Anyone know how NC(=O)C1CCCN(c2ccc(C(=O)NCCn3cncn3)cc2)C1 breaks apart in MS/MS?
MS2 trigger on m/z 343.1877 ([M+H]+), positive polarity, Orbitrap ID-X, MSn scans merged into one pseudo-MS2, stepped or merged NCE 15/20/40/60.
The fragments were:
117.0573 <6>[C8H7N+]  130.0652 <7>[C9H8N+]  158.0964 <19>[C11H12N+]  186.0916 <10>[C12H12NO+]  229.1338 <12>[C14H17N2O+]  231.1129 <100>[C13H15N2O2+]  274.1552 <31>[C15H20N3O2+]  343.1872 <7>[C17H23N6O2+]
